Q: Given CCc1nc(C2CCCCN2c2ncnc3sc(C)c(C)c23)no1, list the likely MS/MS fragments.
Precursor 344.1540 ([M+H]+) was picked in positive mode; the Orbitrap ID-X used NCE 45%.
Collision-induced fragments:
ions <- data.frame(mz_values = c(56.0493, 57.0332, 109.0756, 163.0323, 164.0679, 180.0588, 192.0586, 218.0746, 244.0907, 246.1058, 344.1537),
  intensity_values = c(3, 3, 4, 4, 3, 12, 7, 60, 3, 100, 5))
